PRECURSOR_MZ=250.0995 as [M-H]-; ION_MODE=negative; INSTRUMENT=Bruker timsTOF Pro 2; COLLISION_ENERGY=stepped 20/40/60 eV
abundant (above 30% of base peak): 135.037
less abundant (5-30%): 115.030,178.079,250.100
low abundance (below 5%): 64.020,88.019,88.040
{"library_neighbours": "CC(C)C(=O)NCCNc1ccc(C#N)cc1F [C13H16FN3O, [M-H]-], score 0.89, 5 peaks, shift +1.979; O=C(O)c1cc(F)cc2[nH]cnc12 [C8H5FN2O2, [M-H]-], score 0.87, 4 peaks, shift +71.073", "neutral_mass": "251.1070", "candidate_formulas": "C12H14FN3O2 (-0.9 ppm), C7H15ClFN7 (+2.5 ppm), C8H10FN9 (+9.8 ppm); 13 CHNOPSFCl formulas within 10 ppm", "formula": "C12H14FN3O2", "smiles": "COCC(=O)NCCNc1cccc(F)c1C#N"}
